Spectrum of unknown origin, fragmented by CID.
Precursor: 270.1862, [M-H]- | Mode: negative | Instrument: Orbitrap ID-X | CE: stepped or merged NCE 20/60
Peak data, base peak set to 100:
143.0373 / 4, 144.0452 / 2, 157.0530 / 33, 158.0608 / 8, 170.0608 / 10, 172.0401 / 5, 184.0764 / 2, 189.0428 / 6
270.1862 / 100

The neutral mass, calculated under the [M-H]- assumption, is 270.1862 + 1.0073 = 271.1935 Da.
For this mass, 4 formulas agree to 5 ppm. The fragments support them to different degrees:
C18H25NO -0.5 ppm, 84%
C8H23F2N7O +1.0 ppm, 14%
C13H25F4N +4.3 ppm, 0%
C15H26FNO2 -4.7 ppm, 0%
Fragment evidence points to C18H25NO; deviation -0.5 ppm, 7 rings plus double bonds.
Fragment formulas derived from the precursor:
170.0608 C11H8NO-, loss of C7H16
158.0608 C10H8NO-, loss of C8H16
157.0530 C10H7NO-, loss of C8H17
143.0373 C9H5NO-, loss of C9H19
Suggested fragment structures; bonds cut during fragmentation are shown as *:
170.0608 *CCc1cc(=O)c2ccccc2[nH]1
158.0608 *Cc1cc(=O)c2ccccc2[nH]1
157.0530 *Cc1cc(=O)c2ccccc2[nH]1
143.0373 *c1cc(=O)c2ccccc2[nH]1
Structure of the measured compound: 2-Nonylquinolin-4(1h)-One, C18H25NO, CCCCCCCCCc1cc(=O)c2ccccc2[nH]1.
Reported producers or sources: Ruta graveolens, Pseudomonas aeruginosa
